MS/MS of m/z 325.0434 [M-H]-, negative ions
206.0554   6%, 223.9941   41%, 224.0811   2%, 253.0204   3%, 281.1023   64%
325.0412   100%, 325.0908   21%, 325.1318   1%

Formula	C12H14N4O3S2
Instrument	Orbitrap ID-X
Collision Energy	NCE 20%
